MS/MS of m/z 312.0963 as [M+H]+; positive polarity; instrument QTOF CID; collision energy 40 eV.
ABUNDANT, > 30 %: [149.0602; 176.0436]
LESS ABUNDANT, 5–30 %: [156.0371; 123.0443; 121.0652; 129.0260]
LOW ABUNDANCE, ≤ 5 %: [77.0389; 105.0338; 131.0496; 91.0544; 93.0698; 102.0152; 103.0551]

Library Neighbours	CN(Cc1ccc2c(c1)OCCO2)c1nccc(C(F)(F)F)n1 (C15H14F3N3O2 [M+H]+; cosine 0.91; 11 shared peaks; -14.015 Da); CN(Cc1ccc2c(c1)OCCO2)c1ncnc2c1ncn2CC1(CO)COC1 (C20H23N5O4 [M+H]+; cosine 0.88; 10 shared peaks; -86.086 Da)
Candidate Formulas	C14H12F3N3O2 (+2.8 ppm), C7H17F4N5S2 (+9.2 ppm), C12H20F2NO2PS (-9.7 ppm); 50 CHNOPSFCl formulas within 10 ppm
Formula	C14H12F3N3O2
Fragments	176.0436 C6H5F3N3+; 156.0371 C6H4F2N3+; 149.0602 C9H9O2+; 123.0443 C7H7O2+; 121.0652 C8H9O+
Diagnostic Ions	91.0544 = benzyl/tropylium, 77.0389 = phenyl
Groups	benzene ring, pyrimidine, trifluoromethyl
Smiles	FC(F)(F)c1ccnc(NCc2ccc3c(c2)OCCO3)n1
